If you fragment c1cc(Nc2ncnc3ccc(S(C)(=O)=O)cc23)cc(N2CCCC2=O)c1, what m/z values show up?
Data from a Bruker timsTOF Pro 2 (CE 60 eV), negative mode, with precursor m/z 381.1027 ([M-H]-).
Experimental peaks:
117.046(10%)
144.057(24%)
216.056(14%)
218.072(22%)
219.080(100%)
232.075(12%)
233.083(8%)
245.083(81%)
246.103(67%)
247.100(73%)
259.063(13%)
259.098(18%)
261.078(42%)
273.079(10%)
273.114(75%)
301.109(81%)
CCS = 198.2
